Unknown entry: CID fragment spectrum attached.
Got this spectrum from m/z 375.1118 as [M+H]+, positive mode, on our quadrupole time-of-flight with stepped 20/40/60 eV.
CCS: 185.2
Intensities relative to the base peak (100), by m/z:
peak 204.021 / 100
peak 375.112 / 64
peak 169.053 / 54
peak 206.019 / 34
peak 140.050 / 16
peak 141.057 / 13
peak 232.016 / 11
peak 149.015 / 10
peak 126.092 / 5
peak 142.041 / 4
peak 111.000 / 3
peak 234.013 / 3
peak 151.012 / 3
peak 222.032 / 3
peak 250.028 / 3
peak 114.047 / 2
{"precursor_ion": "C19H20ClN2O4+", "formula": "C19H19ClN2O4", "smiles": "O=C(c1cc(Oc2ccccc2Cl)ccn1)N(C1CC1)C1COCC1O"}
